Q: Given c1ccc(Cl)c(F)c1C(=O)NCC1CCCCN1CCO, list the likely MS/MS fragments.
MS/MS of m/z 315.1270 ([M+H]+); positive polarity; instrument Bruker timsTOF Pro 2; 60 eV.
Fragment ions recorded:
strong (>30%): 79.0544 [C6H7+] 128.9907 [C6H3ClF+] 156.9858 [C7H3ClFO+]
medium (5-30%): 74.0602 [C3H8NO+] 77.0388 [C6H5+] 81.0701 [C6H9+] 84.0810 [C5H10N+] 88.0761 [C4H10NO+] 98.0964 [C6H12N+] 100.0758 [C5H10NO+] 108.9845 [C6H2Cl+] 128.1077 [C7H14NO+] 142.1237 [C8H16NO+]
weak (<5%): 82.0653 [C5H8N+]
CCS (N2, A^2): 171.4
